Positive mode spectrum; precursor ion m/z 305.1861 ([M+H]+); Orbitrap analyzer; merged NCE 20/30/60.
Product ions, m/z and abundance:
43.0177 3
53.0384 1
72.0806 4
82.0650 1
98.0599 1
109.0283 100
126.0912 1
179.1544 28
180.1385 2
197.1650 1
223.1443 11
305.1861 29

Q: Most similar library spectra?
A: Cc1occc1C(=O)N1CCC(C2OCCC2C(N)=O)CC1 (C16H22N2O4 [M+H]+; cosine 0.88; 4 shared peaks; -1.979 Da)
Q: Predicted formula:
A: C17H24N2O3
Q: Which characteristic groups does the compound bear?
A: amide, piperidine, pyrrolidine, furan
Q: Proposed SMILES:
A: Cc1occc1C(=O)N1CCC(CC(=O)N2CCCC2)CC1
